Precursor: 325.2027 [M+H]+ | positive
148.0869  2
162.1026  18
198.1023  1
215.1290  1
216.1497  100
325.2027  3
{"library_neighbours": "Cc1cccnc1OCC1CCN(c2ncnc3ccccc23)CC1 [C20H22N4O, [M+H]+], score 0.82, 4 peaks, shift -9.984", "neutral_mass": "324.1950", "candidate_formulas": "C11H26ClFN8 (+0.4 ppm), C19H24N4O (+1.3 ppm), C19H32S2 (+2.7 ppm), C11H28N6O3S (+3.3 ppm); 11 CHNOPSFCl formulas within 5 ppm", "formula": "C19H24N4O", "fragments": "216.1497 C13H18N3+; 162.1026 C9H12N3+", "groups": "pyridine, piperidine, pyrimidine", "smiles": "Cc1cccc(OCC2CCCN(c3cc(C4CC4)ncn3)C2)n1", "instrument": "Orbitrap ID-X", "collision_energy": "NCE 30%"}
